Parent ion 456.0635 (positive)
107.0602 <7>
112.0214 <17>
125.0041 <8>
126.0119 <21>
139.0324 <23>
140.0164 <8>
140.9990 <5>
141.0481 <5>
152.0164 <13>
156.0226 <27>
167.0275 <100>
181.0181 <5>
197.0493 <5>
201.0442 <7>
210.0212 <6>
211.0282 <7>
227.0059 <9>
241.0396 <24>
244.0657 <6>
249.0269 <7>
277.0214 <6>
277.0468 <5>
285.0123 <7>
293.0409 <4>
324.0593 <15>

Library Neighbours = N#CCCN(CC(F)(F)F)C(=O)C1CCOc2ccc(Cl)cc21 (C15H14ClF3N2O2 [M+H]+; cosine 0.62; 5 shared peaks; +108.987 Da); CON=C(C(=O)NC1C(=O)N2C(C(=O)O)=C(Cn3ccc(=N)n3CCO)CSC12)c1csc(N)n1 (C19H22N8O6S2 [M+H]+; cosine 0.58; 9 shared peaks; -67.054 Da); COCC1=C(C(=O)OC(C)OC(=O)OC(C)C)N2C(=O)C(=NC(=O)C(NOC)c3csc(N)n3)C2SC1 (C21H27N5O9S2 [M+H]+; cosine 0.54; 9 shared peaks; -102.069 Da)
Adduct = [M+H]+
Neutral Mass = 455.0569
Formula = C16H17N5O7S2
Fragments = 167.0275 C7H7N2OS+, 156.0226 C5H6N3OS+, 126.0119 C4H4N3S+
Np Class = Amino acids and Peptides > β-lactams > Cephalosporins
Groups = carboxylic acid; ester; amide; lactam; thioether; thiazole
Smiles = CON=C(C(=O)NC1C(=O)N2C(C(=O)O)=C(COC(C)=O)CSC12)c1csc(N)n1
Name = cefotaxime
Reported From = Melodinus khasianus, Melodinus cochinchinensis
Instrument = Orbitrap ID-X
Collision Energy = NCE 20%
